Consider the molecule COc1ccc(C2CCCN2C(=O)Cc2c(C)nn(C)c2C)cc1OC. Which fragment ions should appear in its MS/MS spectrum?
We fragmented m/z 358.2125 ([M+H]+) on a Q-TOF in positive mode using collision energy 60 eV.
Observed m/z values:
(82.0652,8),(91.0545,3),(115.0543,4),(116.0619,3)
(117.0700,7),(121.0651,2),(123.0921,100),(129.0703,3)
(133.0648,3),(144.0572,2),(145.0651,8),(147.0809,2)
(151.0853,6),(159.0804,3),(160.0886,6),(161.0601,3)
CCS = 187.1
